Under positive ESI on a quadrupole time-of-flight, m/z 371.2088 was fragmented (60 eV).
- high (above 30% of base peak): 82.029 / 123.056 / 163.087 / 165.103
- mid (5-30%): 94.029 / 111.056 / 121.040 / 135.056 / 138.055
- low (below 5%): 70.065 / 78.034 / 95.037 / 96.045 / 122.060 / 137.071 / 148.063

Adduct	[M+H]+
Fragments	165.103 C9H13N2O+, 163.087 C9H11N2O+, 123.056 C6H7N2O+, 111.056 C5H7N2O+, 82.029 C4H4NO+
Diagnostic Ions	70.065 = pyrrolinium (proline/pyrrolidine immonium)
Formula	C20H26N4O3
Groups	amide, aniline nitrogen, pyridine, pyrrolidine
Smiles	CCc1onc(C)c1C(=O)N1CCC(Oc2cccnc2N2CCCC2)C1
